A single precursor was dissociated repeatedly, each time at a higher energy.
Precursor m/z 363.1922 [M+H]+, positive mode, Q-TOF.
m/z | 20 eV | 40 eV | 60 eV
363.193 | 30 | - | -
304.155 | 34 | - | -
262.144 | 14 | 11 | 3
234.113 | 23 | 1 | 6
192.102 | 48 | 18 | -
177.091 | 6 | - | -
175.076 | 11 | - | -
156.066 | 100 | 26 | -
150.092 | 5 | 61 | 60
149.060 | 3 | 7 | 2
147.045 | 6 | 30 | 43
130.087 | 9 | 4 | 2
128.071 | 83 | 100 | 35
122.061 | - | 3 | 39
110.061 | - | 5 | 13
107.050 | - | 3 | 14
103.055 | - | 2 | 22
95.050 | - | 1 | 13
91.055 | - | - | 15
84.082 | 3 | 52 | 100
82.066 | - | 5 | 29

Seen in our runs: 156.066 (C7H10NO3+) tops the low-energy scan, 84.082 (C5H10N+) tops the high-energy scan.
FORMULA	C19H26N2O5
SMILES	CCOc1ccccc1C(CC(=O)N1CCC(C)(C(=O)O)C1)NC(C)=O
